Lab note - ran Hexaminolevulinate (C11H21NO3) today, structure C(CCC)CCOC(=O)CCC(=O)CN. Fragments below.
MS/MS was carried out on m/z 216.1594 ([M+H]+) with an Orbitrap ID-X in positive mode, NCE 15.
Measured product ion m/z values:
over 30%: [114.0553 [C5H8NO2+]]
5 to 30%: [216.1606 [C11H22NO3+] / 132.0660 [C5H10NO3+] / 86.0602 [C4H8NO+]]
up to 5%: [115.0394 [C5H7O3+]]
